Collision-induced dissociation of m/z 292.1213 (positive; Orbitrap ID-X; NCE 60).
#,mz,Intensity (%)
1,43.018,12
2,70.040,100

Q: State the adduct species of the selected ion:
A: [M+H]+
Q: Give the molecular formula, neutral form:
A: C15H18ClN3O
Q: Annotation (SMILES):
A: c1(Cl)ccc(C=C(C(O)C(C)(C)C)n2cncn2)cc1
Q: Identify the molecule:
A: Uniconazole
